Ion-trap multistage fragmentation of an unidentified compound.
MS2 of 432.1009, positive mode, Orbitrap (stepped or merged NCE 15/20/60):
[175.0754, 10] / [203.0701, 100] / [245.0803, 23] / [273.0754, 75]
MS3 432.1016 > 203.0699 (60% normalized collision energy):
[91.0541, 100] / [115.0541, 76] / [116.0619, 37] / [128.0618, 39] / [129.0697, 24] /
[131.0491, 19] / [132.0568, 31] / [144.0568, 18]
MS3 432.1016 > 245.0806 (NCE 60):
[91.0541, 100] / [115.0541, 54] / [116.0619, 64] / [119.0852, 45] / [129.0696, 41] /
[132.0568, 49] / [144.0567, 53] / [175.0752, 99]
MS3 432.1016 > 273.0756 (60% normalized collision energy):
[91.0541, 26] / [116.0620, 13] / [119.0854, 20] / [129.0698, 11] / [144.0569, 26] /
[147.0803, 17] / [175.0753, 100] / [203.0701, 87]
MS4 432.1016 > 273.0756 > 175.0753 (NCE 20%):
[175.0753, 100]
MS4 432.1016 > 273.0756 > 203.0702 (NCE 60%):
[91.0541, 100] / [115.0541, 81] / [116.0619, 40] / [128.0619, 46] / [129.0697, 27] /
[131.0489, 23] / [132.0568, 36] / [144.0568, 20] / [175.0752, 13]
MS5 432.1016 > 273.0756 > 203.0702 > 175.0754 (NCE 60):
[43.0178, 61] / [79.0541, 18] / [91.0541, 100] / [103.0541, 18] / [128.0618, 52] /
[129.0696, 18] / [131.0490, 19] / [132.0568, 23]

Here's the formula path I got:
C22H20ClFNO5+ -(C10H9ClFNO2)-> C12H11O3+
C22H20ClFNO5+ -(C8H7ClFNO)-> C14H13O4+
C22H20ClFNO5+ -(C7H7ClFN)-> C15H13O5+ -(C4H2O3)-> C11H11O2+
C22H20ClFNO5+ -(C7H7ClFN)-> C15H13O5+ -(C3H2O2)-> C12H11O3+ -(CO)-> C11H11O2+
Q: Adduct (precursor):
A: [M+H]+
Q: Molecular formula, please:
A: C22H19ClFNO5
Q: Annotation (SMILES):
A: CC(=O)Oc1cc(C)cc2oc(=O)c(CC(=O)NCc3c(F)cccc3Cl)c(C)c12
